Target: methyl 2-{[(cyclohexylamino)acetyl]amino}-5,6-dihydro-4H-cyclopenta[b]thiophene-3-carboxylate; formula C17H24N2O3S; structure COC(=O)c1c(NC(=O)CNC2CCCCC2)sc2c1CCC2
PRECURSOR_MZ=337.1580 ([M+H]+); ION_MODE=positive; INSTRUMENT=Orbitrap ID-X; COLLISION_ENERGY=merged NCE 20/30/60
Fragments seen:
55.0542 = 27.9 (C4H7+); 83.0854 = 26.1 (C6H11+); 112.0755 = 4.2 (C6H10NO+); 112.1117 = 100.0 (C7H14N+); 166.0325 = 23.8 (C8H8NOS+); 176.0715 = 4.4; 178.0326 = 31.1 (C9H8NOS+); 194.0272 = 8.1 (C9H8NO2S+); 196.0435 = 20.7 (C9H10NO2S+); 198.0580 = 5.0 (C9H12NO2S+); 206.0271 = 30.8 (C10H8NO2S+); 223.0537 = 46.1 (C10H11N2O2S+); 226.0674 = 9.3; 305.1323 = 32.8 (C16H21N2O2S+); 309.1409 = 3.9; 337.1581 = 39.8 (C17H25N2O3S+)
